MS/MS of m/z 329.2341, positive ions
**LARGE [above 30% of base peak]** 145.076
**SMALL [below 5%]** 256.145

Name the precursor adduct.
[M+H]+
Suggest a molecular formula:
C19H28N4O
Fragment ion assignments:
145.076 C9H9N2+
What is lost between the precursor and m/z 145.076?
C10H20N2O
Substructures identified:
tertiary amine; pyridine; piperidine; morpholine; imidazole
SMILES:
Cc1ccn2c(CN3CCCC(CN4CCOCC4)C3)cnc2c1
Which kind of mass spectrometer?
Bruker timsTOF Pro 2
CE:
20 eV
CCS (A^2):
180.3
